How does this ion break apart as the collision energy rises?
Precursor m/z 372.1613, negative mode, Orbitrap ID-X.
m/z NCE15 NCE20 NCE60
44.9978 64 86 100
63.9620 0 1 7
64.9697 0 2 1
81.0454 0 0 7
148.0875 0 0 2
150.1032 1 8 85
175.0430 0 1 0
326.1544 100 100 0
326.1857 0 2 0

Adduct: [M+HCOO]-
Formula: C15H25N3O3S
Smiles: C(CC1CCCOC1)S(=O)(=O)N1CCCC(c2ccn[nH]2)C1
